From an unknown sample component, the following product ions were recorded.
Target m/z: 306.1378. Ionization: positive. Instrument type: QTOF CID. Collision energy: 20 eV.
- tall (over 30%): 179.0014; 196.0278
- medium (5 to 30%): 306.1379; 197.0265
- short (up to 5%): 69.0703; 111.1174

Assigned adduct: [M+H]+. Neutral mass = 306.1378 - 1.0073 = 305.1305 Da.
Even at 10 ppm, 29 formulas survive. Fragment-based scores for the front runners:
C9H19F4N5S +2.6 ppm, 96%
C15H25Cl2NO -2.6 ppm, 96%
C13H23NO5S +2.7 ppm, 96%
C16H20ClN3O +3.4 ppm, 96%
C15H20N3O2P +4.0 ppm, 96%
Product-ion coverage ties C16H20ClN3O with C9H19F4N5S; formula assigned as C16H20ClN3O (+3.4 ppm, RDBE 8).
Here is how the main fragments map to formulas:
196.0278 C8H7ClN3O+, loss of C8H14
179.0014 C8H4ClN2O+, loss of C8H17N
Substructure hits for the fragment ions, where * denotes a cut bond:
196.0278 *NC(=O)c1cc2cc(Cl)ccn2n1
179.0014 *C(=O)c1cc2cc(Cl)ccn2n1
The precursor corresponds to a C16H20ClN3O species with structure n12ccc(Cl)cc1cc(C(=O)NCC1(CCC)CCC1)n2.
Isomeric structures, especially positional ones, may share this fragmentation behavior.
